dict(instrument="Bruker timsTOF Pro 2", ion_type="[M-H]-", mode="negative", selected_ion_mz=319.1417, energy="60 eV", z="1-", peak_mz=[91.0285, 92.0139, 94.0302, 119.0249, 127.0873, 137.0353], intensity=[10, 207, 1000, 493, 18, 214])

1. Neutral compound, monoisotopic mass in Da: 320.1485
2. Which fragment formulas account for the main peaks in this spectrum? 137.0353 C6H5N2O2-; 119.0249 C6H3N2O-; 94.0302 C5H4NO-
3. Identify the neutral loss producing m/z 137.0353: C9H14N2O2
4. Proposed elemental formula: C15H20N4O4
5. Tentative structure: CC(=O)N1CCN(C(=O)CCNC(=O)c2cccnc2O)CC1
